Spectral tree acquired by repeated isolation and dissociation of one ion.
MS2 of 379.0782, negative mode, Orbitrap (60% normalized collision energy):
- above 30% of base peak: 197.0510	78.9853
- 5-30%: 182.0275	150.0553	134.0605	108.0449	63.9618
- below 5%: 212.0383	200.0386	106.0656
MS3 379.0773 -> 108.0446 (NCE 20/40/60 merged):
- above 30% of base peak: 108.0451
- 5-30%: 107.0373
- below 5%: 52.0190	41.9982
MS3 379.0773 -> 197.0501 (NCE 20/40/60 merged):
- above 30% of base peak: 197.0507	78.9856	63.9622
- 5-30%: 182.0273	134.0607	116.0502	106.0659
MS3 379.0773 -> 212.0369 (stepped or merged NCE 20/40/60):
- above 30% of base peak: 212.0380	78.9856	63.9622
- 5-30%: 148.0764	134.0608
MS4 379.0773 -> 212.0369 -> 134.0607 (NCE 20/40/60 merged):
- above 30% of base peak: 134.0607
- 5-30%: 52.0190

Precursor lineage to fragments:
C17H19N2O4S2- -(C8H8NO2S)-> C9H11NO2S-
Precursor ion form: [M-H]-
Which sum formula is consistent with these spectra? C17H20N2O4S2
Elucidated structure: Cc1ccc(S(=O)(=O)N2CCc3ccccc32)c(C)c1NS(C)(=O)=O
